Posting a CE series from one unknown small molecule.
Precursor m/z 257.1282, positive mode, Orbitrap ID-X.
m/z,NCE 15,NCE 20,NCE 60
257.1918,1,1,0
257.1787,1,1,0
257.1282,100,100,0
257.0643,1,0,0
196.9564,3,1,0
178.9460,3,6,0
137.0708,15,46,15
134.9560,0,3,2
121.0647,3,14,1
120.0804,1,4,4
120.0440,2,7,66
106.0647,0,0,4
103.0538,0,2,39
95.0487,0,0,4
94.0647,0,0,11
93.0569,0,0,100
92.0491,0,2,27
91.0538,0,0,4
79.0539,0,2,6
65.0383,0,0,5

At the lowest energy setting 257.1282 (C15H17N2O2+) is the base peak; at the highest, 93.0569 (C6H7N+) is.
Question: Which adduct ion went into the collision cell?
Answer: [M+H]+
Question: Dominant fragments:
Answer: 137.0708 C7H9N2O+; 121.0647 C8H9O+; 120.0440 C7H6NO+; 103.0538 C8H7+; 94.0647 C6H8N+; 93.0569 C6H7N+; 92.0491 C6H6N+
Question: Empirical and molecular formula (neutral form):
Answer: C15H16N2O2
Question: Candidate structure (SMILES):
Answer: C(C(=O)NC(CO)c1ccccc1)c1cccnc1
